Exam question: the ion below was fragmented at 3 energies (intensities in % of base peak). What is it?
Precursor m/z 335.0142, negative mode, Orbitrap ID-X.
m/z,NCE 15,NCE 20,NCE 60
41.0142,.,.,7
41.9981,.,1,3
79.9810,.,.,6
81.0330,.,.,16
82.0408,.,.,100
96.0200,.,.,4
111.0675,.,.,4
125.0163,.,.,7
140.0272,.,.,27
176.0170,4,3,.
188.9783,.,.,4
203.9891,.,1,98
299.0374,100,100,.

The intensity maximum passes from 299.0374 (C11H12ClN4O2S-) at low energy to 82.0408 (C3H4N3-) at high energy.
Question: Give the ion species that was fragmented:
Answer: [M+Cl]-
Question: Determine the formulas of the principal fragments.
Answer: 299.0374 C11H12ClN4O2S-, 203.9891 C7H7ClNO2S-, 82.0408 C3H4N3-, 81.0330 C3H3N3-
Question: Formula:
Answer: C11H13ClN4O2S
Question: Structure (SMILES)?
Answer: Cc1ccc(Cl)cc1S(=O)(=O)NCCc1ncn[nH]1
